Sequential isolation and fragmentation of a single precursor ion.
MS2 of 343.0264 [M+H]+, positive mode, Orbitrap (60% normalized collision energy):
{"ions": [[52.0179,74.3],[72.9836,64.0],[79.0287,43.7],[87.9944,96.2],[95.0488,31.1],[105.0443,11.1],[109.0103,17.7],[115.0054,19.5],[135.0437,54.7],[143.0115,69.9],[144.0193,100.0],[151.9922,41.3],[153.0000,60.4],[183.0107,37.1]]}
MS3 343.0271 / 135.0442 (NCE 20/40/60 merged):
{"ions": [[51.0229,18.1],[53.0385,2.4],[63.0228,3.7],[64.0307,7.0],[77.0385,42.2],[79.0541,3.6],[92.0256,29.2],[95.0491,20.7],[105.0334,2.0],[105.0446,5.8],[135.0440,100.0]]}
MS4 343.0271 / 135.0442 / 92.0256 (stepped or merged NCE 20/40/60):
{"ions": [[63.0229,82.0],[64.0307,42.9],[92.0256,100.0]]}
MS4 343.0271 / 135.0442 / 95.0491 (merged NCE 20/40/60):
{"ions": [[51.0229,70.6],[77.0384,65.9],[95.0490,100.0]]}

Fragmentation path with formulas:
C12H12ClN4O4S+, minus C4H5ClN4O2S gives C8H7O2+, minus C2H3O gives C6H4O+
C12H12ClN4O4S+, minus C4H5ClN4O2S gives C8H7O2+, minus C2O gives C6H7O+
FORMULA: C12H11ClN4O4S
SMILES: COC(=O)c1ccccc1S(=O)(=O)NNc1ccc(Cl)nn1
